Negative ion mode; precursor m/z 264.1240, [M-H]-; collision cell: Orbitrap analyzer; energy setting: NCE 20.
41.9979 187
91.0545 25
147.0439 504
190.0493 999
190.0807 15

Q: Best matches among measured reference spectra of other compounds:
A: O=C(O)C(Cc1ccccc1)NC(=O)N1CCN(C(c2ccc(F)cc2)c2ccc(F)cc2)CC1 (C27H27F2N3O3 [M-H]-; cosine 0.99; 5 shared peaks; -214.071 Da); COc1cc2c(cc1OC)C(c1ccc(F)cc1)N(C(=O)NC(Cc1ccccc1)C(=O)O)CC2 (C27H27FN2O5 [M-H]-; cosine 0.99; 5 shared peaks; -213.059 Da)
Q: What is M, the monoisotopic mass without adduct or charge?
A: 265.1314
Q: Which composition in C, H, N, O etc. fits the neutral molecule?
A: C14H19NO4
Q: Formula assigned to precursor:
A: C14H18NO4-
Q: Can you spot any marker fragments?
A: 41.9979 = cyanate
Q: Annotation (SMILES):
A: CC(C)(C)OC(=O)NC(Cc1ccccc1)C(=O)O
